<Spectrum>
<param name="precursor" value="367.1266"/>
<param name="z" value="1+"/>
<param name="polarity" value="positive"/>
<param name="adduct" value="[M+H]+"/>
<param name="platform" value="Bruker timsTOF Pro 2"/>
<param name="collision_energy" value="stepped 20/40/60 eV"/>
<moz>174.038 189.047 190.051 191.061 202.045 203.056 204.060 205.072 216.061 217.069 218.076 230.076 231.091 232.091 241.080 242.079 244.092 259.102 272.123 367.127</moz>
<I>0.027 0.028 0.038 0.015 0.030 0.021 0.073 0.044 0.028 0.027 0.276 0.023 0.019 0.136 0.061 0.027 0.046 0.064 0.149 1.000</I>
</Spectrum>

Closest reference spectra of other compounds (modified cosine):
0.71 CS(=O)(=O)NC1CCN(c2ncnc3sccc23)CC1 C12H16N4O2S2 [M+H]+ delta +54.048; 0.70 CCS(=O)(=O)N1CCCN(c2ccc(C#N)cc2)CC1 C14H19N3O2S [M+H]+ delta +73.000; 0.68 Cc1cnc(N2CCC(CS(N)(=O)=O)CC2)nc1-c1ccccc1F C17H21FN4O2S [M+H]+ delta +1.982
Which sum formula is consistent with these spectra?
C16H22N4O2S2
What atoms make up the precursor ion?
C16H23N4O2S2+
Which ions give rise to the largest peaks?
272.123 C15H18N3S+; 259.102 C13H15N4S+; 244.092 C13H14N3S+; 241.080 C14H13N2S+; 232.091 C12H14N3S+; 218.076 C11H12N3S+; 204.060 C10H10N3S+
In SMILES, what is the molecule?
C1(NS(C)(=O)=O)CCN(c2ncnc3sc4c(c23)CCCC4)CC1
